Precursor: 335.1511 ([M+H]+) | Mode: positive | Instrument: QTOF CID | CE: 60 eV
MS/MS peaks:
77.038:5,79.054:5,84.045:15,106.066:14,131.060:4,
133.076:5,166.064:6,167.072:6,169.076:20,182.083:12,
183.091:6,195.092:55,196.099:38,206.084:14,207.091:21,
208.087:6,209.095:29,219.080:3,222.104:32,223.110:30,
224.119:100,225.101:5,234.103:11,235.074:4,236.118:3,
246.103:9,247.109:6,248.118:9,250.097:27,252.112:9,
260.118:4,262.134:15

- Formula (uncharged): C19H18N4O2
- Number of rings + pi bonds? 13
- Top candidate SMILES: Cn1c(-c2cccc(NC(=O)C3CCC(=O)N3)c2)nc2ccccc21
